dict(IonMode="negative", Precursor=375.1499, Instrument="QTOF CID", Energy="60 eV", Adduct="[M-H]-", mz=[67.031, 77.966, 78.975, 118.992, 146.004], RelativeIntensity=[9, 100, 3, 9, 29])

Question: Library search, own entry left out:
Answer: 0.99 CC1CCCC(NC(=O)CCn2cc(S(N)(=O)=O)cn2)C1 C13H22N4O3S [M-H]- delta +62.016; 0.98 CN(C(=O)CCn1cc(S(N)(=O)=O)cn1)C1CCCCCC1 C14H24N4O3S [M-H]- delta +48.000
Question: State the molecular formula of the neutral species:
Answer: C18H24N4O3S
Question: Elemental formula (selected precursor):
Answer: C18H23N4O3S-
Question: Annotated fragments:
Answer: 146.004 C3H4N3O2S-, 77.966 NO2S-, 67.031 C3H3N2-
Question: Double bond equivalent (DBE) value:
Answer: 9
Question: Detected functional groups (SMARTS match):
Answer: amide; sulfonamide; benzene ring; pyrrolidine; pyrazole
Question: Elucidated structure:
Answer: NS(=O)(=O)c1cnn(CCC(=O)N2CCCC2CCc2ccccc2)c1
